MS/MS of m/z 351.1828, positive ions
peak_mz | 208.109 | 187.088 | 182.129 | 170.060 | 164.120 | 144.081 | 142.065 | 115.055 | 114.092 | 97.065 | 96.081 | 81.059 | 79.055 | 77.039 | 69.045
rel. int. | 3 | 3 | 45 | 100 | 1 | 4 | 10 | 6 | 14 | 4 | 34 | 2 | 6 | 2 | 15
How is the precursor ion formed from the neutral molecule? [M+H]+
Q: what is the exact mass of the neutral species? 350.1743
What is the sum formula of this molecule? C20H22N4O2
Calculate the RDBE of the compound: 12
Functional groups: amide; alcohol; benzene ring; imidazole
Putative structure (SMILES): n1(CC2CC(O)C(NC(=O)c3[nH]ccc3-c3ccccc3)C2)ccnc1
Which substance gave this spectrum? rac-N-[(1R,2R)-2-hydroxy-4-[(1H-imidazol-1-yl)methyl]cyclopentyl]-3-phenyl-1H-pyrrole-2-carboxamide
Which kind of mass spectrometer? Bruker timsTOF Pro 2
Which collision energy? 40 eV
CCS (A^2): 190.0
